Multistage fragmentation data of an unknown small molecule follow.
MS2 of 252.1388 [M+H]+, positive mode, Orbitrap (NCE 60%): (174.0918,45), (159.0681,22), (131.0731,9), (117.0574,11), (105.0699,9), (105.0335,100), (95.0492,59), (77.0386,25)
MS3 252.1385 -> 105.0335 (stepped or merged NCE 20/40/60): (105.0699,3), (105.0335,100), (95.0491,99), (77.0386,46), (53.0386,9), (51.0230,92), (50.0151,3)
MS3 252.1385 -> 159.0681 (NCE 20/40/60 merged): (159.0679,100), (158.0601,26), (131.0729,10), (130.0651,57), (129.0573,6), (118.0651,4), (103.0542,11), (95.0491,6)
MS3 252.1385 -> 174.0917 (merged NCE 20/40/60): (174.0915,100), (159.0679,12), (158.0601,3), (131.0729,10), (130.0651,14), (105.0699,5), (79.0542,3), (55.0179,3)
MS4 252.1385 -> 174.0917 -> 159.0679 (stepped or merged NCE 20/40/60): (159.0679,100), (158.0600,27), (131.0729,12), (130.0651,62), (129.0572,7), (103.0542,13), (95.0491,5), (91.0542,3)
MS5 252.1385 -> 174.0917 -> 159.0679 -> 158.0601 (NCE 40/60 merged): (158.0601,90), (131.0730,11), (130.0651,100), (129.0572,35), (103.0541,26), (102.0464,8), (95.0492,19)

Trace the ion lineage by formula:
C17H18NO+ -(C10H13N)-> C7H5O+
C17H18NO+ -(C7H9)-> C10H9NO+
C17H18NO+ -(C6H6)-> C11H12NO+ -(CH3)-> C10H9NO+ -(H)-> C10H8NO+
1. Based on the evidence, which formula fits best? C17H17NO
2. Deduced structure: Cc1ccc(C)c(NC=CC(=O)c2ccccc2)c1
